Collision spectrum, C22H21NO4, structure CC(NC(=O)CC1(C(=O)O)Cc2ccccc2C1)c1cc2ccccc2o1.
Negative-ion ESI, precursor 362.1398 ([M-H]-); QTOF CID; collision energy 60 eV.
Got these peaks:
# Ion m/z	I(rel)	label
119.050	100	C8H7O-
117.035	86	C8H5O-
160.077	39	C10H10NO-
115.055	18	C9H7-
200.072	13	C12H10NO2-
96.046	9	C5H6NO-
144.046	9	C9H6NO-
157.066	8	C11H9O-
128.063	7	C10H8-
143.050	6	C10H7O-
129.071	6	C10H9-
183.046	5	C12H7O2-
93.035	3
181.054	3	C12H7NO-
182.061	3	C12H8NO-
Ion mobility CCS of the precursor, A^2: 193.8
